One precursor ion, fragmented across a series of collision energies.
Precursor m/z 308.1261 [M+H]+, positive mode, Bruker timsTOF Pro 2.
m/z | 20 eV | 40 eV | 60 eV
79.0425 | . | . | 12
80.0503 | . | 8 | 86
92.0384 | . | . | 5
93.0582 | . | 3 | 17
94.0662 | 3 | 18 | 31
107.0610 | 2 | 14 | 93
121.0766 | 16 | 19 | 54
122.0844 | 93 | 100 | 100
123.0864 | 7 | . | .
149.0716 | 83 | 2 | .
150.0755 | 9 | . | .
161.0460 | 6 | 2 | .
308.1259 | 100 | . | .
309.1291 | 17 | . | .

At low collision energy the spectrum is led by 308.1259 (C15H14N7O+); at high energy, 122.0844 (C7H10N2+) takes over.
- Which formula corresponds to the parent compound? C15H13N7O
- Suggested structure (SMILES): CN(C)c1cc(-c2nc(-c3cnc4cnccn34)no2)ccn1
